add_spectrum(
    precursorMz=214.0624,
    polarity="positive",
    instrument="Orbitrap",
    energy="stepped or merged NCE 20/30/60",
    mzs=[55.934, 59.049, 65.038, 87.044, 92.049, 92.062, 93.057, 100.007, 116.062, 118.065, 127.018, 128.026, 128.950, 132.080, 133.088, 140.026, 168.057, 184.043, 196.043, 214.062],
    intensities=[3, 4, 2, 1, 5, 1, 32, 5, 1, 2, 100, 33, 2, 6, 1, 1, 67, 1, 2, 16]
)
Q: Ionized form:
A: [M+H]+
Q: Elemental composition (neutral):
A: C10H12ClNO2
Q: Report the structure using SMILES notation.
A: C(C)(C)(Nc1ccc(Cl)cc1)C(=O)O
